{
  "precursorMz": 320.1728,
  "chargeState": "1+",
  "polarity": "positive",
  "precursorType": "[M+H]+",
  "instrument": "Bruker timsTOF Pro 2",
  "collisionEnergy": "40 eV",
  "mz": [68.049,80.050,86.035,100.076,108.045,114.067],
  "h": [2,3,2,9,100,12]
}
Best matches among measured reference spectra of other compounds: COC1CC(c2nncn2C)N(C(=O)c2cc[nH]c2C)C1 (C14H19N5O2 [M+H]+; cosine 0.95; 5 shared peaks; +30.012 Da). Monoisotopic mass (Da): 319.1644. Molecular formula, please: C15H21N5O3. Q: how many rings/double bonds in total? 8. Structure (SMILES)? CCn1c(C2CC(OC)CN2C(=O)c2cc[nH]c2C)n[nH]c1=O.
